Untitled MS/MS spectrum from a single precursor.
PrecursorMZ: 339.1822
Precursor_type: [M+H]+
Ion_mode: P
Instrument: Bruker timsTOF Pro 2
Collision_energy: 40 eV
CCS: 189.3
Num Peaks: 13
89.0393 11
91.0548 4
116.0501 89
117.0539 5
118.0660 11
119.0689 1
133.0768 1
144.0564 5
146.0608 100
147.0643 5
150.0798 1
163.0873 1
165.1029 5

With [M+H]+ as the ion type, we get M = 339.1822 - 1.0073 = 338.1749.
formula_candidates=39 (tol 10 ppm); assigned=C19H22N4O2; error=+1.9 ppm; rdbe=11
Subformula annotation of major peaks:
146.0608 C9H8NO+, loss of C10H15N3O
144.0564 C8H6N3+, loss of C11H17NO2
118.0660 C8H8N+, loss of C11H15N3O2
116.0501 C8H6N+, loss of C11H17N3O2
89.0393 C7H5+, loss of C12H18N4O2
Putative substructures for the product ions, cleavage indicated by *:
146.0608 *Cc1cc(C#N)ccc1OC
118.0660 *Cc1cc(C#N)ccc1*
116.0501 *Cc1cc(C#N)ccc1*
Record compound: 4-methoxy-3-{[1-(5-methyl-1,3,4-oxadiazol-2-yl)-6-azaspiro[2.5]octan-6-yl]methyl}benzonitrile [C19H22N4O2] COc1ccc(C#N)cc1CN1CCC2(CC1)CC2c1nnc(C)o1
